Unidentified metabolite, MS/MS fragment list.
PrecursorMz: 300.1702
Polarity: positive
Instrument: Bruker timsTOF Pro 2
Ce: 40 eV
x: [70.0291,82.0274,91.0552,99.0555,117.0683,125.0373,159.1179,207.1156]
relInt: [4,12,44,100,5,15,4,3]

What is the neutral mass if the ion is [M+H]+? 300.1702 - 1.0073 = 299.1629 Da.
Formula: C17H21N3O2, -1.5 ppm, RDBE 9 (one of 22 candidates at 10 ppm).
Key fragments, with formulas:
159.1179 C12H15+, loss of C5H7N3O2
117.0683 C9H9+, loss of C8H13N3O2
99.0555 C4H7N2O+, loss of C13H15NO
91.0552 C7H7+, loss of C10H15N3O2; benzyl/tropylium
82.0274 C4H4NO+, loss of C13H18N2O
70.0291 C3H4NO+, loss of C14H18N2O
These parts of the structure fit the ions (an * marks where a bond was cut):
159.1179 *C1(Cc2ccccc2)CCCC1
99.0555 *NCc1ccon1
91.0552 *Cc1ccccc1
82.0274 *Cc1ccon1
Our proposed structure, O=C(NCc1ccon1)NC1(Cc2ccccc2)CCCC1, matches the formula C17H21N3O2.
